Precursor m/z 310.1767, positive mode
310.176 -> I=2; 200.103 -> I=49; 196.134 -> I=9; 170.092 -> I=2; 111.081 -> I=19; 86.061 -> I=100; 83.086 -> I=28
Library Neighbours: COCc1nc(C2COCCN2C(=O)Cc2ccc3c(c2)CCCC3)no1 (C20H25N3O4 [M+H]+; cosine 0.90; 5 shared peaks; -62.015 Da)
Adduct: [M+H]+
Formula: C15H23N3O4
Fragments: 200.103 C8H14N3O3+, 86.061 C4H8NO+, 83.086 C6H11+
Smiles: COCc1nc(C2COCCN2C(=O)C2CC(C)(C)C2)no1
Instrument: Bruker timsTOF Pro 2
Collision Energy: 20 eV
Ccs: 175.8
